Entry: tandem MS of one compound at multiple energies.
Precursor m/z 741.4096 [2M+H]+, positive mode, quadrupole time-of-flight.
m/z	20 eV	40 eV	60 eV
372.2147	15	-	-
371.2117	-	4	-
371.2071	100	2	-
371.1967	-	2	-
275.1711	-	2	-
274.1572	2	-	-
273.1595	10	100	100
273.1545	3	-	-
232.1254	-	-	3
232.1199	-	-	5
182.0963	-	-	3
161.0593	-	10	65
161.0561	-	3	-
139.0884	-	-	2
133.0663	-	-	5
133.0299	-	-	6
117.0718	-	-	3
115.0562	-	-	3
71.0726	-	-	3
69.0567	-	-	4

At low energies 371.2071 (C20H27N4O3+) dominates the spectrum; 273.1595 (C16H21N2O2+) does so at high energies.
Assign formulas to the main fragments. 371.2071 C20H27N4O3+; 273.1595 C16H21N2O2+. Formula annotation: C20H26N4O3. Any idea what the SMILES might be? n1oc(C(C)N2CCN(C(=O)c3ccccc3OCC=C)CC2)nc1CC. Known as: 1-[1-(3-ethyl-1,2,4-oxadiazol-5-yl)ethyl]-4-[2-(prop-2-en-1-yloxy)benzoyl]piperazine.
